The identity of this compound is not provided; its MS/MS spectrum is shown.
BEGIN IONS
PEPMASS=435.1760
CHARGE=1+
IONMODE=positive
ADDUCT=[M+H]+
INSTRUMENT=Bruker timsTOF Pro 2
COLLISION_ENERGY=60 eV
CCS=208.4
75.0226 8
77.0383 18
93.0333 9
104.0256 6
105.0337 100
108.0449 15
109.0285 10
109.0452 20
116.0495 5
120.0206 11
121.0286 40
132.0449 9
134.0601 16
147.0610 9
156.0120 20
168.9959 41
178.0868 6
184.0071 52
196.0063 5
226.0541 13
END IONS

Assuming [M+H]+, subtracting the adduct gives 435.1760 - 1.0073 = 434.1687 Da for the neutral.
Mass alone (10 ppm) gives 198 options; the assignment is C22H27FN2O4S, error +2.7 ppm, RDBE 10.
Assigned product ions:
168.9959 C7H5O3S+, loss of C15H23FN2O
134.0601 C8H8NO+, loss of C14H20FNO3S
121.0286 C7H5O2+, loss of C15H23FN2O2S
109.0452 C7H6F+, loss of C15H22N2O4S; fluorobenzyl
109.0285 C6H5O2+, loss of C16H23FN2O2S
108.0449 C6H6NO+, loss of C16H22FNO3S
105.0337 C7H5O+, loss of C15H23FN2O3S; benzoyl
93.0333 C6H5O+, loss of C16H23FN2O3S
77.0383 C6H5+, loss of C16H23FN2O4S; phenyl
Bond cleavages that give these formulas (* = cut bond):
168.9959 *C(=O)c1cccc(S(*)(=O)=O)c1
109.0452 *Cc1ccccc1F
105.0337 *C(=O)c1cccc(*)c1
Solution: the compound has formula C22H27FN2O4S and SMILES CC(C)NS(=O)(=O)c1cccc(C(=O)N2CCC(O)(Cc3ccccc3F)CC2)c1.
